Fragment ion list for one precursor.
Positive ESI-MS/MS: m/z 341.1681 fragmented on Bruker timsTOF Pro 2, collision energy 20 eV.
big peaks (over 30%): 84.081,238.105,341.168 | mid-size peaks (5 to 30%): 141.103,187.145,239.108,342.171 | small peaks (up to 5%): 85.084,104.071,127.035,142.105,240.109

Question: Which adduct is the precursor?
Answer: [M+H]+
Question: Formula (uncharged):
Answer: C17H22F2N2O3
Question: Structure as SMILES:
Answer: CCOC(=O)N(C)C1CCN(C(=O)Cc2cc(F)ccc2F)CC1
